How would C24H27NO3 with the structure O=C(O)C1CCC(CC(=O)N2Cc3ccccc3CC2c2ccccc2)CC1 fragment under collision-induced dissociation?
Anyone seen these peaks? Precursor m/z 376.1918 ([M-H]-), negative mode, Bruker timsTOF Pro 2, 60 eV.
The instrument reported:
- +++ (>30%): 95.050 [C6H7O-],123.082 [C8H11O-]
- ++ (5-30%): 102.035 [C7H4N-],191.084,206.096 [C15H12N-]
Collision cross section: 193.3
